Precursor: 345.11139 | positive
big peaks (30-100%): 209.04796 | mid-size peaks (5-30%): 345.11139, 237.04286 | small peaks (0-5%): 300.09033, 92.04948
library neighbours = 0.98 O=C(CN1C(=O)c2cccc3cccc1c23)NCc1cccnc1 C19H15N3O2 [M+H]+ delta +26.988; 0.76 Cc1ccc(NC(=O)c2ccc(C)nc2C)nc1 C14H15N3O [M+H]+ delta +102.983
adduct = [M+H]+
candidate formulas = C17H17ClN4O2 (+0.3 ppm), C15H13FN6O3 (+2.3 ppm), C10H14ClFN10O (+4.8 ppm); 48 CHNOPSFCl formulas within 5 ppm
formula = C17H17ClN4O2
precursor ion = C17H18ClN4O2+
fragments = 237.04286 C11H10ClN2O2+; 209.04796 C10H10ClN2O+
groups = amide; urea; benzene ring; pyridine; aryl chloride
smiles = O=C(CN1CCN(c2cccc(Cl)c2)C1=O)NCc1cccnc1
instrument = Orbitrap ID-X
collision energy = NCE 30
